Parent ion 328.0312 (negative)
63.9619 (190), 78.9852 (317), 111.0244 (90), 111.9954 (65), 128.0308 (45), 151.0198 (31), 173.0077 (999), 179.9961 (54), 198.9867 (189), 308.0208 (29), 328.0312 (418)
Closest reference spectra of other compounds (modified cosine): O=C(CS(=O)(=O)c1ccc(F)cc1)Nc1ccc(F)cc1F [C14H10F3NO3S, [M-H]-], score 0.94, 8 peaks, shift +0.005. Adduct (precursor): [M-H]-. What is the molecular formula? C16H12ClN3OS. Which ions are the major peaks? 111.9954 C5H3ClN-. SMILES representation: Cc1sc(NC(=O)c2cccnc2Cl)nc1-c1ccccc1. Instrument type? Orbitrap ID-X. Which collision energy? stepped or merged NCE 20/30/60.
